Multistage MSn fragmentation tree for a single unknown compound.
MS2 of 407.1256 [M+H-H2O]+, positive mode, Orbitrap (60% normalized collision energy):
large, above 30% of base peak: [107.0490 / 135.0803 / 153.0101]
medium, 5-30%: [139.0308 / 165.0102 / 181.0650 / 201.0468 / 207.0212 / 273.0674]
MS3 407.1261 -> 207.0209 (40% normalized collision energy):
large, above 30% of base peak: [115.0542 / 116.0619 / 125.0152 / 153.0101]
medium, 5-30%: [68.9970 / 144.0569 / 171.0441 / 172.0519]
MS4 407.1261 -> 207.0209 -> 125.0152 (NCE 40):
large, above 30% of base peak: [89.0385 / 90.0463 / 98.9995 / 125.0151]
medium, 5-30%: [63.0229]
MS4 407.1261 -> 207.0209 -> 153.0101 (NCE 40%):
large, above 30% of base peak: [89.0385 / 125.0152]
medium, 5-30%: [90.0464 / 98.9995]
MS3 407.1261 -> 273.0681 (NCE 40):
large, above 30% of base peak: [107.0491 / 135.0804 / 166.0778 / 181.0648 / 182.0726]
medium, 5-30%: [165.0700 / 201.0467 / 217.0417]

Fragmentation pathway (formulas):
C21H24ClO6+ -(C10H16O4)-> C11H8ClO2+ -(C4H2O2)-> C7H6Cl+
C21H24ClO6+ -(C10H16O4)-> C11H8ClO2+ -(C3H2O)-> C8H6ClO+
C21H24ClO6+ -(C5H10O4)-> C16H14ClO2+
Formula: C21H25ClO7
Smiles: CCOc1ccc(Cc2cc(C3(O)OC(CO)C(O)C(O)C3O)ccc2Cl)cc1
Name: Dapagliflozin impurity
